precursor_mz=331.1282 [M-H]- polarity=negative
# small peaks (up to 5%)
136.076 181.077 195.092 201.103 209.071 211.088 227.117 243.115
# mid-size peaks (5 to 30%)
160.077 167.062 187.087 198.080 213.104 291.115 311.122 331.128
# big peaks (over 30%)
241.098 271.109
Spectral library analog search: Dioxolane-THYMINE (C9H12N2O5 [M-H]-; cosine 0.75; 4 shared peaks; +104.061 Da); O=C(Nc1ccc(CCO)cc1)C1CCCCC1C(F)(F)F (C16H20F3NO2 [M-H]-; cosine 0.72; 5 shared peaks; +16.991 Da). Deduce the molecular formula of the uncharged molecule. C15H19F3N2O3. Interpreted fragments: 271.109 C15H15N2O3-, 213.104 C13H13N2O-, 198.080 C12H10N2O-. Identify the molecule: N-[3-(methoxymethyl)phenyl]-4-(2,2,2-trifluoroethyl)morpholine-3-carboxamide. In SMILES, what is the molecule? COCc1cccc(NC(=O)C2COCCN2CC(F)(F)F)c1. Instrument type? Bruker timsTOF Pro 2. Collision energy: 20/40/60 eV combined. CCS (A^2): 176.7.
